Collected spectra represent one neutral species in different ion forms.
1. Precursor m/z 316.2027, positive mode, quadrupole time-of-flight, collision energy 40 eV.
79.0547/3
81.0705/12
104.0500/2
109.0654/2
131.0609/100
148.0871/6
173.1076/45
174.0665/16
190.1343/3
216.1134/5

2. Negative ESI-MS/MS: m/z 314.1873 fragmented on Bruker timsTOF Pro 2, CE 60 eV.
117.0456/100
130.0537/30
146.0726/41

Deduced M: 315.1954 from 316.2027 as [M+H]+; 315.1946 from 314.1873 as [M-H]-.
1. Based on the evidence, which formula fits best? C18H25N3O2
2. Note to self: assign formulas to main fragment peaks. from the [M-H]- precursor, 146.0726 C8H8N3-, 130.0537 C8H6N2-, 117.0456 C7H5N2-
3. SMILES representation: CC(C)n1c(CNC(=O)C(C)(O)C2CCC2)nc2ccccc21
